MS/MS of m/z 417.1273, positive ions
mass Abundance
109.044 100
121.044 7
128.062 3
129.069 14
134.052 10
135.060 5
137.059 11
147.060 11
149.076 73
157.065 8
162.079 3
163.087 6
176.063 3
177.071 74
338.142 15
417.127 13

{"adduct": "[M+H]+", "candidate_formulas": "C21H21FN2O4S (-1.4 ppm), C14H26F5O4PS (-2.2 ppm), C21H19ClF2N4O (-3.7 ppm), C18H21N6O2PS (+3.8 ppm), C21H18F2N2O5 (+4.0 ppm); 111 CHNOPSFCl formulas within 5 ppm", "formula": "C21H21FN2O4S", "fragments": "338.142 C20H19FN2O2+; 149.076 C10H10F+; 109.044 C7H6F+", "diagnostic_ions": "109.044 = fluorobenzyl", "smiles": "C(c1ccccc1F)C1(c2nc(Cc3ccc(S(C)(=O)=O)c(OC)c3)no2)CC1", "instrument": "Orbitrap ID-X", "collision_energy": "merged NCE 20/30/60"}
